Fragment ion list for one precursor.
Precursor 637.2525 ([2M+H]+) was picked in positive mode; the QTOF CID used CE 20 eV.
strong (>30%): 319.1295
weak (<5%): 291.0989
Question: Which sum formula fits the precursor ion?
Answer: C32H37N4O10+
Question: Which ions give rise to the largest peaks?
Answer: 319.1295 C16H19N2O5+; 291.0989 C14H15N2O5+
Question: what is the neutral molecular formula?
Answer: C16H18N2O5
Question: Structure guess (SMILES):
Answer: Cc1cc(OCC(=O)O)ccc1NC(=O)Cc1c(C)noc1C
